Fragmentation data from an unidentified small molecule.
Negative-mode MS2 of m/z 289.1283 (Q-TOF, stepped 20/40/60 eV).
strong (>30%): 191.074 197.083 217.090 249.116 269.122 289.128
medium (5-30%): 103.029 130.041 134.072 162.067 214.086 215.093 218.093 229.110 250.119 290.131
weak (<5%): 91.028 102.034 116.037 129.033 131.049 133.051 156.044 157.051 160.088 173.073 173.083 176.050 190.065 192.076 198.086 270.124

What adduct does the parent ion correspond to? [M-H]-
Neutral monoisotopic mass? 290.1354
Determine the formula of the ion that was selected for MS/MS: C12H16F3N4O-
Identify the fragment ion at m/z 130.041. C7H4N3-
List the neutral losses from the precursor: FH (hydrogen fluoride) to 269.122
Give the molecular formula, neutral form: C12H17F3N4O
Rings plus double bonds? 5
Molecular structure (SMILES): COC1CC(c2nc(C3CC3)n[nH]2)N(CC(F)(F)F)C1
What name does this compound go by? 3-cyclopropyl-5-[(2S,4R)-4-methoxy-1-(2,2,2-trifluoroethyl)pyrrolidin-2-yl]-1H-1,2,4-triazole
